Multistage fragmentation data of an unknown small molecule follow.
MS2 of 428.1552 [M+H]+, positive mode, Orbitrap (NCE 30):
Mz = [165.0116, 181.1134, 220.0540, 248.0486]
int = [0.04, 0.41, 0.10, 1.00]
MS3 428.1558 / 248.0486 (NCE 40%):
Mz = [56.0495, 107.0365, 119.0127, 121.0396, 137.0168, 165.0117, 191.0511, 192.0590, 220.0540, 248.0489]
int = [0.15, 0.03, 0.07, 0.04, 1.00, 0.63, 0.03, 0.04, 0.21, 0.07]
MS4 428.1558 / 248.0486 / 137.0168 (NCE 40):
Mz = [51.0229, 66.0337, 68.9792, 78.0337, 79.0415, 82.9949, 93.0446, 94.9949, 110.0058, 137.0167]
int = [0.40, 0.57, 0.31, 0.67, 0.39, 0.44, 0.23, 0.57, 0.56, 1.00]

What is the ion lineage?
C21H23FN5O2S+, minus C10H13FN2 gives C11H10N3O2S+, minus C5H5NO2 gives C6H5N2S+
From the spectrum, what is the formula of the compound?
C21H22FN5O2S
Candidate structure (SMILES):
CCc1nc2sc(C(c3ccco3)N3CCN(c4ccccc4F)CC3)c(O)n2n1
